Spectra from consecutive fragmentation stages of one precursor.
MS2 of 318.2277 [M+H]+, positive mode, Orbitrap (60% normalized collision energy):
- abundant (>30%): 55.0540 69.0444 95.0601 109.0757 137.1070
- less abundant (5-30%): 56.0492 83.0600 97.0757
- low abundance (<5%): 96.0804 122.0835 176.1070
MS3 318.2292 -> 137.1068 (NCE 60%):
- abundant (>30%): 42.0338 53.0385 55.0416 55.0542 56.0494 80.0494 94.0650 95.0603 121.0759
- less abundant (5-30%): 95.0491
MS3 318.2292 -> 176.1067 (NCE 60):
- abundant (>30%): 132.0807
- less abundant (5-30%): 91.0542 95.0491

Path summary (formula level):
C17H28N5O+ -(C9H15N3O)-> C8H13N2+
formula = C17H27N5O
smiles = CC(C)c1cnn(C)c1CNC1CC(Cn2ccnc2)CC1O
